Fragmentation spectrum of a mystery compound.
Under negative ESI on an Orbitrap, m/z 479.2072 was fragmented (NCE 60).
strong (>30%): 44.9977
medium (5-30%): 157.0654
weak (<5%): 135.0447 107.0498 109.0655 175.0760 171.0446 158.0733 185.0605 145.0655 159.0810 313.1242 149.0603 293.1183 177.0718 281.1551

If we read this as [M+HCOO]-, the neutral should be 479.2072 - 44.9982 = 434.2090 Da.
At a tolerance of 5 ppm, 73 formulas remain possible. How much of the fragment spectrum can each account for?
C14H31N10O2PS 0.0 ppm, 100%
C25H32F2O2S -0.3 ppm, 100%
C22H31ClN4O3 +1.2 ppm, 99%
C28H31FOS +2.4 ppm, 100%
C24H31FO6 -3.4 ppm, 100%
Tied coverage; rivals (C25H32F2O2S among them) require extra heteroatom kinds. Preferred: C24H31FO6, -3.4 ppm, RDBE 9.
The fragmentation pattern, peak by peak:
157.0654 C11H9O-, loss of C14H23FO7
135.0447 C8H7O2-, loss of C17H25FO6
Compound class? Lipids and lipid-like molecules > Steroids and steroid derivatives > Hydroxysteroids
Hit: flunisolide, C24H31FO6, CC1(C)OC2CC3C4CC(F)C5=CC(=O)C=CC5(C)C4C(O)CC3(C)C2(C(=O)CO)O1
